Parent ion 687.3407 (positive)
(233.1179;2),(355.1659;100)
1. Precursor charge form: [2M+Na]+
2. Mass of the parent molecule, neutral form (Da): 332.1761
3. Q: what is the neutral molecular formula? C16H21FN6O
4. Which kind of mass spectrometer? Bruker timsTOF Pro 2
5. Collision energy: 40 eV
6. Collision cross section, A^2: 244.1
